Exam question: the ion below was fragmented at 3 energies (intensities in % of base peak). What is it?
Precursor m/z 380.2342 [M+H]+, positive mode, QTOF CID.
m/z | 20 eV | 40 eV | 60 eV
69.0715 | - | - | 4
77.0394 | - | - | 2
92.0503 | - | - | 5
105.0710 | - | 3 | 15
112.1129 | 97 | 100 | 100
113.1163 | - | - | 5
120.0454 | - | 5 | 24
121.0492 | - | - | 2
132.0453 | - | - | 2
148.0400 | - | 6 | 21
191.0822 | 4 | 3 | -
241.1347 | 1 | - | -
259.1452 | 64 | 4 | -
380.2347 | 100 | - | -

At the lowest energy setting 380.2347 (C23H30N3O2+) is the base peak; at the highest, 112.1129 (C7H14N+) is.
Assign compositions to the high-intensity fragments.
259.1452 C15H19N2O2+; 148.0400 C8H6NO2+; 120.0454 C7H6NO+; 112.1129 C7H14N+; 105.0710 C8H9+
Which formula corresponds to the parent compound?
C23H29N3O2
Structure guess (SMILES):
Cc1ccc(CNC(=O)c2ccccc2NC(=O)CN(C)C2CCCC2)cc1
